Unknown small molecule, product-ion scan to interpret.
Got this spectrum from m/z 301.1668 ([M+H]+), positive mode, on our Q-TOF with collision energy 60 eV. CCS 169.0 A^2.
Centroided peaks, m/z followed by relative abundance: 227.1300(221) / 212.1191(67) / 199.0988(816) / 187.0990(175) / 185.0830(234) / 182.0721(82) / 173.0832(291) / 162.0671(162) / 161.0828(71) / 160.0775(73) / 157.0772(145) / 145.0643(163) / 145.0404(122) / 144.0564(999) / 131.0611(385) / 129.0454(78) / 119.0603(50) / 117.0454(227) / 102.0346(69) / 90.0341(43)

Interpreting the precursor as [M+H]+ gives M = 301.1668 - 1.0073, i.e. 300.1595 Da.
Searched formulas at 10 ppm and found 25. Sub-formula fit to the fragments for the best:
C16H20N4O2 +3.0 ppm, 99%
C8H24N6O4S +5.2 ppm, 45%
C9H17FN10O +8.1 ppm, 65%
C13H21F5N2 -9.9 ppm, 72%
With C16H20N4O2, the peak at m/z 161.0828 becomes C8H9N4+; with C13H21F5N2 it stays unassigned.
Top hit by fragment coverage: C16H20N4O2 [+3.0 ppm, RDBE 9]
Working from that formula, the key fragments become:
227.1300 C13H15N4+, loss of C3H6O2 (methyl acetate or propionic acid)
199.0988 C11H11N4+, loss of C5H10O2
187.0990 C10H11N4+, loss of C6H10O2
185.0830 C10H9N4+, loss of C6H12O2
182.0721 C11H8N3+, loss of C5H13NO2
173.0832 C9H9N4+, loss of C7H12O2
144.0564 C8H6N3+, loss of C8H15NO2
131.0611 C8H7N2+, loss of C8H14N2O2
129.0454 C8H5N2+, loss of C8H16N2O2
Q: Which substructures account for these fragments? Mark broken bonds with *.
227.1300 *C1CCCN(c2nc(N)c3ccccc3n2)C1
144.0564 *c1nc(N)c2ccccc2n1
131.0611 *c1nc(*)c2ccccc2n1
129.0454 *c1nc(*)c2ccccc2n1
Compound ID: ethyl 1-(4-aminoquinazolin-2-yl)piperidine-3-carboxylate; molecular formula C16H20N4O2; SMILES c1(N2CCCC(C(=O)OCC)C2)nc(N)c2ccccc2n1
